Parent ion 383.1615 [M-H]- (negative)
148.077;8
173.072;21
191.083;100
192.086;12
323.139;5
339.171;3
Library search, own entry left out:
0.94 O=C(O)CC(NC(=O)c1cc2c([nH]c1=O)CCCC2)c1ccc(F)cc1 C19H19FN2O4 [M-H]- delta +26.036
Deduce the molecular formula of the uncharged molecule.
C21H24N2O5
Annotate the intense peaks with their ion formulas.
323.139 C19H19N2O3-, 191.083 C10H11N2O2-, 173.072 C10H9N2O-, 148.077 C9H10NO-
NEUTRAL_LOSSES:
C2H4O2 (acetic acid) to 323.139
Number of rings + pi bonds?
11
Output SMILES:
COc1cccc(C(C)(CC(=O)O)NC(=O)c2cc3c([nH]c2=O)CCCC3)c1
Which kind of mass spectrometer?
Bruker timsTOF Pro 2
Energy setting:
40 eV
Collision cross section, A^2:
197.4
